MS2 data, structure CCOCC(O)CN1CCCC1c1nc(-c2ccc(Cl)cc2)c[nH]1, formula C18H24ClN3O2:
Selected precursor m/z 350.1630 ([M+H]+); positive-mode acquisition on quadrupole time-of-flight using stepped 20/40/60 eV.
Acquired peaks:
- 70.0655:3 C4H8N+
- 84.0811:30 C5H10N+
- 117.0579:2
- 128.1078:2 C7H14NO+
- 172.1340:100 C9H18NO2+
- 179.0374:7 C9H8ClN2+
- 350.1626:5 C18H25ClN3O2+
